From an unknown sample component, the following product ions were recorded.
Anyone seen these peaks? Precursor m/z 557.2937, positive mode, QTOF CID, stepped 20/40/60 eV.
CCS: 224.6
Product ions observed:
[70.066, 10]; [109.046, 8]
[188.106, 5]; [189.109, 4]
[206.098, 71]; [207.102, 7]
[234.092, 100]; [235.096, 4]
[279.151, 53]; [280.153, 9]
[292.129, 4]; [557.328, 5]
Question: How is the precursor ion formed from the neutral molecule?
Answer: [2M+H]+
Question: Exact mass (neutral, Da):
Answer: 278.1431
Question: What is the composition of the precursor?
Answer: C30H39F2N4O4+
Question: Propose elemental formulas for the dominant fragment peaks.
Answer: 234.092 C13H13FNO2+; 206.098 C12H13FNO+; 188.106 C12H14NO+; 70.066 C4H8N+
Question: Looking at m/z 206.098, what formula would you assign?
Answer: C12H13FNO+
Question: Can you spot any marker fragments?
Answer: 70.066 = pyrrolinium (proline/pyrrolidine immonium)
Question: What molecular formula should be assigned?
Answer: C15H19FN2O2
Question: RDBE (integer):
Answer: 7
Question: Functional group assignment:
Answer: amide; benzene ring; pyrrolidine; aryl fluoride
Question: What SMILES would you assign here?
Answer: CN(C)C(=O)C1CCCN1C(=O)Cc1ccccc1F
